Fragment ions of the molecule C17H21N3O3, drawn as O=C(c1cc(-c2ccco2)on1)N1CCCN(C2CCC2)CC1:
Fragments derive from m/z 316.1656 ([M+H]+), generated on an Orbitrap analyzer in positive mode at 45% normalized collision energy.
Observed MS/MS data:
#Mass,Rel. Int.
55.0542,100.0
56.0494,16.7
58.0651,34.0
81.0334,19.4
84.0807,19.8
95.0127,33.1
99.0552,23.8
99.0916,33.9
110.0964,38.3
112.1120,10.1
120.0444,10.3
127.0865,44.0
148.0393,32.1
153.1023,11.8
163.0503,37.0
191.0454,12.5
205.0610,10.9
219.0768,77.0
262.1189,24.6
316.1658,12.2
